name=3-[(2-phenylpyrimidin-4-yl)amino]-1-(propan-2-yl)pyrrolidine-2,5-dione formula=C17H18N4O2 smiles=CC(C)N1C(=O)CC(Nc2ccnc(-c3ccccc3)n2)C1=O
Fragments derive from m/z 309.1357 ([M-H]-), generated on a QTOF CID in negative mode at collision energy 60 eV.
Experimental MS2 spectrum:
157.080   0.06; 169.077   0.18 = C11H9N2-; 170.072   1.00 = C10H8N3-; 196.090   0.44 = C12H10N3-
CCS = 186.6
